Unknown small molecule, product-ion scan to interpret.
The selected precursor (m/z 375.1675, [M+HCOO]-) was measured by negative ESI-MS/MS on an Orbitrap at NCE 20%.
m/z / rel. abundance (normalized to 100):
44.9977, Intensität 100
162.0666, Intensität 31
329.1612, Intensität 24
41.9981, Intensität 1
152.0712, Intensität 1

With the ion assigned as [M+HCOO]-, the free molecule has mass 375.1675 - 44.9982 = 330.1693.
21 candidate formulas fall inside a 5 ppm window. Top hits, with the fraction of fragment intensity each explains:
C17H22N4O3 +0.3 ppm, 100%
C15H24F2N4S +1.0 ppm, 100%
C10H22N10OS -1.8 ppm, 100%
C12H23ClN8O +2.9 ppm, 100%
C11H23N8O2P +3.4 ppm, 100%
Result: C17H22N4O3 (+0.3 ppm, RDBE 9). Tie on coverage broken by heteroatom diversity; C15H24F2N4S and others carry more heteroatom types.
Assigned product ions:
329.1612 C17H21N4O3-, loss of formic acid from the adduct (CH2O2)
162.0666 C8H8N3O-, loss of C10H15NO4
Fragment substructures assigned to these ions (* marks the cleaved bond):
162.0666 *C(=O)NC1CCc2[nH]ncc2C1
These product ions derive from CCOc1ccc(NC(=O)NC2CCc3[nH]ncc3C2)cc1OC, molecular formula C17H22N4O3.
